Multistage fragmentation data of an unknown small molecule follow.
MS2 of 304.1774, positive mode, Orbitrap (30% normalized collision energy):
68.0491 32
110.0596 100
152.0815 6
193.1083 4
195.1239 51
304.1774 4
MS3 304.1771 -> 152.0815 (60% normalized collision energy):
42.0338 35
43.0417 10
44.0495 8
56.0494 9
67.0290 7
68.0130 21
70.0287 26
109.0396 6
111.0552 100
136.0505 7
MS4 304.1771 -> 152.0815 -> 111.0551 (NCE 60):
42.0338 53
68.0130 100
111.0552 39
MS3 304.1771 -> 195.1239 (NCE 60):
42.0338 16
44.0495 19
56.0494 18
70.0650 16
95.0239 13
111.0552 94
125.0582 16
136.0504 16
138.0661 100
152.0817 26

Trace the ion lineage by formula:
C15H22N5O2+ -(C8H12N2O)-> C7H10N3O+ -(C2H3N)-> C5H7N2O+
C15H22N5O2+ -(C6H7NO)-> C9H15N4O+
adduct: [M+H]+
formula: C15H21N5O2
smiles: COc1cc(N2CCN(Cc3c(C)noc3C)CC2)ncn1
